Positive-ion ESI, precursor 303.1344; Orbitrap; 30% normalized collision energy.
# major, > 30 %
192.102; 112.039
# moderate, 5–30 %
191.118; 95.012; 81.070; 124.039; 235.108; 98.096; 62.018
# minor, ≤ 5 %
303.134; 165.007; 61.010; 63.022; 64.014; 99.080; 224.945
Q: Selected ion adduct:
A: [M+H]+
Q: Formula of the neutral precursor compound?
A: C16H18N2O4
Q: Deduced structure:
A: O=C(NC1CCCCC1NC(=O)c1ccco1)c1ccco1
Q: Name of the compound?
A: N-[2-(2-furoylamino)cyclohexyl]-2-furamide
